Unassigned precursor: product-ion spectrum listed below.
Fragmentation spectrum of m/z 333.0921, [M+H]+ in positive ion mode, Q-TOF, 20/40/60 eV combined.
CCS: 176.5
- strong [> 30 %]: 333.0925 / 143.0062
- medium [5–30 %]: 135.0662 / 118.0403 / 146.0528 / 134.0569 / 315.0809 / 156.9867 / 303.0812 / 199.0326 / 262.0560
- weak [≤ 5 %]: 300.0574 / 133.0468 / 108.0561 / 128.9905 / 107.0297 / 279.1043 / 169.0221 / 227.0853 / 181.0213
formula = C16H14ClFN4O
name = N-[2-(4-chloro-3-fluorophenyl)oxolan-3-yl]-7H-pyrrolo[2,3-d]pyrimidin-4-amine
smiles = Fc1cc(C2OCCC2Nc2ncnc3[nH]ccc23)ccc1Cl
